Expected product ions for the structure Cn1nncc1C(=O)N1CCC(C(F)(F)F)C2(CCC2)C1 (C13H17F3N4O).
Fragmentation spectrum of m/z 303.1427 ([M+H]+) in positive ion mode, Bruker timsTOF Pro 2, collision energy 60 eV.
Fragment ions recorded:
77.0387: 538
85.0461: 126
96.0805: 135
109.0456: 346
111.0612: 144
114.0280: 146
115.0361: 657
123.0367: 128
129.0526: 999
135.0403: 135
136.0894: 178
152.0872: 231
164.0682: 139
177.0771: 178
192.0984: 152
275.1091: 155
